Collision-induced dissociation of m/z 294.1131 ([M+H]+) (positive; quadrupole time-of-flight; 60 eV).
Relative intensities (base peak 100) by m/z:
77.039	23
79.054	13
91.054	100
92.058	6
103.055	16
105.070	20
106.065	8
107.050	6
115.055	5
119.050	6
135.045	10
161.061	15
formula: C18H15NO3
smiles: Cc1ccc(NC(=O)c2cc(=O)c3cc(C)ccc3o2)cc1
